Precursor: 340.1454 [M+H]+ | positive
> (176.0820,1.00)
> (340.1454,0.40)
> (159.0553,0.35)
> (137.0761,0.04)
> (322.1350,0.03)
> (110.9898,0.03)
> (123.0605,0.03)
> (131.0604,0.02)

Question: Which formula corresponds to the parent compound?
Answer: C19H18FN3O2
Question: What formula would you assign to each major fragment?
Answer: 322.1350 C19H17FN3O+, 176.0820 C9H10N3O+, 159.0553 C9H7N2O+, 137.0761 C9H10F+, 123.0605 C8H8F+
Question: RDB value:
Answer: 12
Question: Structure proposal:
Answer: Cc1cc(CCC(=O)NCc2nccnc2-c2ccoc2)ccc1F
Question: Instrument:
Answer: Orbitrap ID-X
Question: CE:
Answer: NCE 20
